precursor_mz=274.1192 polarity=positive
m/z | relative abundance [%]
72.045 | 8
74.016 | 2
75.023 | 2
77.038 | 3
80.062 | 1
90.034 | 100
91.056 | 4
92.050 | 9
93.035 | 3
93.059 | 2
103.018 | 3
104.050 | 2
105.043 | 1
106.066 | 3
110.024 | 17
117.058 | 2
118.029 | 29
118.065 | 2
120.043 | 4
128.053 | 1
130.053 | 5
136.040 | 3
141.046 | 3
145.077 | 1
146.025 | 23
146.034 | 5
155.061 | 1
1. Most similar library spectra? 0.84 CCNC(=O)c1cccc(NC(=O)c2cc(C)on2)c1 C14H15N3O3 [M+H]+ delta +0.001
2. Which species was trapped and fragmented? [M+H]+
3. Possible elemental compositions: C7H21ClN5O2P (-0.8 ppm), C6H17ClFN7O2 (+1.1 ppm), C14H15N3O3 (+2.1 ppm), C12H12FN7 (-6.9 ppm), C14H15F4N (-7.8 ppm); 24 CHNOPSFCl formulas within 10 ppm
4. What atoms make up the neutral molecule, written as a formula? C14H15N3O3
5. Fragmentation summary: 146.025 C8H4NO2+, 118.029 C7H4NO+, 110.024 C5H4NO2+, 92.050 C6H6N+, 90.034 C6H4N+
6. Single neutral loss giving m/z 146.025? C6H12N2O
7. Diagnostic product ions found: 77.038 = phenyl
8. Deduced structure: Cc1cc(C(=O)Nc2cccc(C(=O)N(C)C)c2)no1
9. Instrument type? Bruker timsTOF Pro 2
10. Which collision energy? 60 eV
11. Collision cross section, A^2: 166.6
